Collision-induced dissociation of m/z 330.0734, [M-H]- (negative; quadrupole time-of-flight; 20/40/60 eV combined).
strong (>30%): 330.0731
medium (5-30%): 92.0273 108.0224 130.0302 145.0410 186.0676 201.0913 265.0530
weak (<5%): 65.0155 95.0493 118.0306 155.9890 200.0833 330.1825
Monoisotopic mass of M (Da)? 331.0802
Formula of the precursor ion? C13H14F2N3O3S-
Note: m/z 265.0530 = C11H11N3O3S-
What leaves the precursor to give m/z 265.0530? C2H3F2
Which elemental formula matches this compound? C13H15F2N3O3S
Total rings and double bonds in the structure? 7
In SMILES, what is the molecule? FC(F)COc1ccc(S(=O)(=O)Nc2cc(C)nn2C)cc1
